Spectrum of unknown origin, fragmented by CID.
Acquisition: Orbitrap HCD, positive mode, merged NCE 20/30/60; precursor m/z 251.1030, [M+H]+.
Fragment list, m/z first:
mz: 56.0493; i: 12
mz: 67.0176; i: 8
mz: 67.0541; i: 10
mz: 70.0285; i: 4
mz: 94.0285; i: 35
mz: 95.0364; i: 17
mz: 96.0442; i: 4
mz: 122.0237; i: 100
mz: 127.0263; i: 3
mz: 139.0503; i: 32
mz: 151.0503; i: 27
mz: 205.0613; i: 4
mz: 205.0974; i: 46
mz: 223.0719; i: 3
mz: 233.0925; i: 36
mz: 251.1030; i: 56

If [M+H]+ is correct, the neutral compound is 251.1030 - 1.0073 = 250.0957 Da.
Formula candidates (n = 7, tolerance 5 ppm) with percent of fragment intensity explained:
C12H14N2O4 +1.5 ppm, 100%
C10H16F2N2OS +2.3 ppm, 40%
C9H15FN2O5 -3.1 ppm, 30%
C7H15ClN6O2 +4.9 ppm, 42%
C12H14N2O4 accounts for m/z 223.0719 as C10H11N2O4+, something the runner-up C7H15ClN6O2 cannot do.
In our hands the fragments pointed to C12H14N2O4: +1.5 ppm, RDBE 7.
Subformula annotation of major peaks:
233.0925 C12H13N2O3+, loss of water (H2O)
205.0974 C11H13N2O2+, loss of formic acid (or H2O + CO) (CH2O2)
151.0503 C7H7N2O2+, loss of C5H8O2
139.0503 C6H7N2O2+, loss of C6H8O2
122.0237 C6H4NO2+, loss of C6H11NO2
95.0364 C5H5NO+, loss of C7H10NO3
94.0285 C5H4NO+, loss of C7H11NO3
Structure: O=C(NCC1(C(=O)O)CCC1)c1cc[nH]c(=O)c1 (C12H14N2O4).
